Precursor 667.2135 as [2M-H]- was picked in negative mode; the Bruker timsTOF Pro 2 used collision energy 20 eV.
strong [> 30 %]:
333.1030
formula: C15H18N4O3S
precursor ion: C30H35N8O6S2-
